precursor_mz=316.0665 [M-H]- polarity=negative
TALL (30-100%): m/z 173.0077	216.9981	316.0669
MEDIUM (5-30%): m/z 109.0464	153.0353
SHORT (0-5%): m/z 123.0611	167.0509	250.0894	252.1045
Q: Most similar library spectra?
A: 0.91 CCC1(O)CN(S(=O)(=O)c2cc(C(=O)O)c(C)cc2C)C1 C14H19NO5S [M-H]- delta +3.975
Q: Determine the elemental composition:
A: C13H16FNO5S
Q: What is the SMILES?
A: Fc1cc(C(=O)O)cc(S(=O)(=O)N2CC(O)(CC)C2)c1C
Q: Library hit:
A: 3-[(3-ethyl-3-hydroxyazetidin-1-yl)sulfonyl]-5-fluoro-4-methylbenzoic acid
Q: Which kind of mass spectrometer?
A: Bruker timsTOF Pro 2
Q: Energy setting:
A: 20 eV
Q: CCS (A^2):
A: 164.7
